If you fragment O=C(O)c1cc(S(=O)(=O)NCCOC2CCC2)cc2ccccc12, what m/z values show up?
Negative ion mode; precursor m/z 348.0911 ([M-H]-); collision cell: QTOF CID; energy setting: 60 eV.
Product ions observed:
Intense [30-100%] | 142.067 63.962 [O2S-] 64.970 [HO2S-] 178.055 [C6H12NO3S-] 206.028 [C10H8NO2S-]
Moderate [5-30%] | 127.055 [C10H7-] 143.050 [C10H7O-] 191.017 [C10H7O2S-] 115.055
Faint [0-5%] | 75.986 [CH2NOS-] 184.076 155.050 [C11H7O-]
Collision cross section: 177.8
